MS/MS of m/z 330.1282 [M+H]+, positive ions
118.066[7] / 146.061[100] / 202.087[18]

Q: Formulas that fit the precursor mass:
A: C17H19N3O2S (+3.4 ppm), C12H19F4N3OS (+7.4 ppm), C9H18ClF2N7O2 (+9.3 ppm); 52 CHNOPSFCl formulas within 10 ppm
Q: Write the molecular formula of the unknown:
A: C17H19N3O2S
Q: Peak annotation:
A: 202.087 C12H12NO2+; 146.061 C9H8NO+; 118.066 C8H8N+
Q: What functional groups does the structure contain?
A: amide; benzene ring; thiazole
Q: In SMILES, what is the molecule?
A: CCC(=O)N1CCc2cc(C(=O)NCc3nc(C)cs3)ccc21
Q: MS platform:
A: Bruker timsTOF Pro 2
Q: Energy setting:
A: 40 eV
Q: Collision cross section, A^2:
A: 184.9
